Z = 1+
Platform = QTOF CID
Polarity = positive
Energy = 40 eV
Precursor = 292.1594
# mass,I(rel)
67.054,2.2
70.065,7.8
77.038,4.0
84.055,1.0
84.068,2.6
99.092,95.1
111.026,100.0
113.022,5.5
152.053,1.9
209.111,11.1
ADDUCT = [M+H]+
CANDIDATE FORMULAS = C14H21N5S (+1.2 ppm), C11H22FN5OS (-2.7 ppm), C11H19F2N5O2 (+5.0 ppm), C16H22ClN3 (+6.5 ppm); 15 CHNOPSFCl formulas within 10 ppm
FORMULA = C14H21N5S
FRAGMENTS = 209.111 C11H17N2S+, 111.026 C6H7S+, 99.092 C5H11N2+
GROUPS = tertiary amine, piperazine, thiophene
SMILES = CC(c1ccsc1)N1CCN(Cc2nncn2C)CC1
